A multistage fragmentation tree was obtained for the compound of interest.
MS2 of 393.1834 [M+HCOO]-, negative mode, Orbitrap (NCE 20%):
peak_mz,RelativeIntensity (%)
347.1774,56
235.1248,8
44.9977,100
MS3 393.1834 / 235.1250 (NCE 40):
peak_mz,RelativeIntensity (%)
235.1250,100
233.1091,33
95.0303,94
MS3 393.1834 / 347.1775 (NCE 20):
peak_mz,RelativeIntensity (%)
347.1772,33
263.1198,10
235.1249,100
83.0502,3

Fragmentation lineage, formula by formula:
C20H26FN2O5-, minus C7H10O4 gives C13H16FN2O-
C20H26FN2O5-, minus CH2O2 gives C19H24FN2O3-
formula: C19H25FN2O3
smiles: O=C(NCc1ccc(F)cc1)C1CCN(C(=O)C2(O)CCCC2)CC1
